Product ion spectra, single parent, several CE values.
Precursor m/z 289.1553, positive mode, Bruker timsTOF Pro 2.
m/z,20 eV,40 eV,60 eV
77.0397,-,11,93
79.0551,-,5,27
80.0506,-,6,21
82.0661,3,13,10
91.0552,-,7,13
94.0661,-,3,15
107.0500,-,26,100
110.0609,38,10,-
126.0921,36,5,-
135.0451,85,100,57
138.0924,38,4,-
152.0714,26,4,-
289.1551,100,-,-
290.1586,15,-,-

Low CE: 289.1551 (C16H21N2O3+) most intense. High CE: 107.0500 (C7H7O+) most intense.
1. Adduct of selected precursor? [M+H]+
2. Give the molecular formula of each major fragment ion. 152.0714 C8H10NO2+, 138.0924 C8H12NO+, 135.0451 C8H7O2+, 126.0921 C7H12NO+, 110.0609 C6H8NO+, 107.0500 C7H7O+, 94.0661 C6H8N+, 91.0552 C7H7+
3. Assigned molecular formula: C16H20N2O3
4. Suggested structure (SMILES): CCc1noc(CC)c1CNC(=O)c1ccc(O)cc1C
5. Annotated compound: N-[(3,5-diethyl-1,2-oxazol-4-yl)methyl]-4-hydroxy-2-methylbenzamide
